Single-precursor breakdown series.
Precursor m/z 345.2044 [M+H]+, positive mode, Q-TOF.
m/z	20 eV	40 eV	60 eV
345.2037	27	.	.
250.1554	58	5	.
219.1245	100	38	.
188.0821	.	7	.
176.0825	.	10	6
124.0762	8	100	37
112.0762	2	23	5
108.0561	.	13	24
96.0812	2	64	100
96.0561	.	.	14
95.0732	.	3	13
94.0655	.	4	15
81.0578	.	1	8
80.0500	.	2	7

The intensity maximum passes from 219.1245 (C11H15N4O+) at low energy to 96.0812 (C6H10N+) at high energy.
What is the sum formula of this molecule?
C17H24N6O2
Deduced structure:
CCCCc1nc(CN2CCC(C(=O)Nc3ncccn3)CC2)no1
